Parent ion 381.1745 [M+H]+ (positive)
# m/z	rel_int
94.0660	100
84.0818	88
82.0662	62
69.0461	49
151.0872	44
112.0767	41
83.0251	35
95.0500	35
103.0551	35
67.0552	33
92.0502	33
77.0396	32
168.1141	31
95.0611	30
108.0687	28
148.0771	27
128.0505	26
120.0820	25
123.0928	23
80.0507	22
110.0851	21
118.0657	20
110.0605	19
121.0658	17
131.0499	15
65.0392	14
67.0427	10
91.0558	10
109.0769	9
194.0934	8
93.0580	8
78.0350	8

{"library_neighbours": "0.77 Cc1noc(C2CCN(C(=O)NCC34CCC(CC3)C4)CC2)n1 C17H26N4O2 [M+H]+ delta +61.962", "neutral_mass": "380.1660", "formula": "C18H22F2N4O3", "precursor_ion": "C18H23F2N4O3+", "diagnostic_ions": "84.0818 = tetrahydropyridinium (piperidine type)", "groups": "urea; benzene ring; piperidine", "smiles": "Cc1noc(C2CCN(C(=O)NCCc3ccccc3OC(F)F)CC2)n1", "name": "N-{2-[2-(difluoromethoxy)phenyl]ethyl}-4-(3-methyl-1,2,4-oxadiazol-5-yl)piperidine-1-carboxamide", "instrument": "Bruker timsTOF Pro 2", "collision_energy": "60 eV", "ccs": "181.6"}
